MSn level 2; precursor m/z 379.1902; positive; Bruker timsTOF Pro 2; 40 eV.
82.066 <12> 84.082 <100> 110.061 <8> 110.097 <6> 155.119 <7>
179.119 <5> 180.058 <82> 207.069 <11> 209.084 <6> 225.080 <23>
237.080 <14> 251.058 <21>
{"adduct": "[M+H]+", "neutral_mass": "378.1823", "formula": "C19H27ClN4O2", "fragments": "237.080 C12H14ClN2O+, 225.080 C11H14ClN2O+, 207.069 C11H12ClN2+, 180.058 C10H11ClN+, 155.119 C8H15N2O+, 110.061 C6H8NO+, 84.082 C5H10N+, 82.066 C5H8N+", "rdbe": "8", "smiles": "CCNC(=O)N1CCC(NC2CCCN(c3ccccc3Cl)C2=O)CC1"}
